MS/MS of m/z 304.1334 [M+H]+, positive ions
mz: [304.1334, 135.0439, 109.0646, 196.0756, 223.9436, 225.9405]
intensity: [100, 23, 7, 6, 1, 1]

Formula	C20H17NO2
Fragments	196.0756 C13H10NO+, 135.0439 C8H7O2+, 109.0646 C7H9O+
Name	N-[1,1'-biphenyl]-3-yl-3-methoxybenzamide
Smiles	COc1cccc(C(=O)Nc2cccc(-c3ccccc3)c2)c1
Instrument	Orbitrap ID-X
Collision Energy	NCE 20
